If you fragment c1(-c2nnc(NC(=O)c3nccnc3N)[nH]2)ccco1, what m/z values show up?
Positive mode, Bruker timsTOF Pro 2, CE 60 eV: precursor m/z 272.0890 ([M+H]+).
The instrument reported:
* 67.0293 81
* 81.0443 5 [C4H5N2+]
* 82.0521 3
* 94.0401 100 [C4H4N3+]
* 95.0367 3 [C3H3N4+]
* 109.0406 3 [C5H5N2O+]
* 123.0668 13 [C5H7N4+]
* 151.0614 9 [C6H7N4O+]
Ion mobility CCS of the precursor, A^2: 157.7
